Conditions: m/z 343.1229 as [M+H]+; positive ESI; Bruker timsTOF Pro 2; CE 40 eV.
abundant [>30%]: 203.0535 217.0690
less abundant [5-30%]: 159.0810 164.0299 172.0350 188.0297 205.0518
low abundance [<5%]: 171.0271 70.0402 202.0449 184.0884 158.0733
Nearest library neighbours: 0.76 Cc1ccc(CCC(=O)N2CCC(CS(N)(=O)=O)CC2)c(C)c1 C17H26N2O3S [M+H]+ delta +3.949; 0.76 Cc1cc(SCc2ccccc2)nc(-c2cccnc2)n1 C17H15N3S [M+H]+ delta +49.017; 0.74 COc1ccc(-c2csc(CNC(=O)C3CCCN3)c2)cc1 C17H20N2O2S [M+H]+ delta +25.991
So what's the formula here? C17H18N4O2S
SMILES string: c1(-c2ccc(OC)cc2)csc(CNC(=O)C(C)n2cncn2)c1
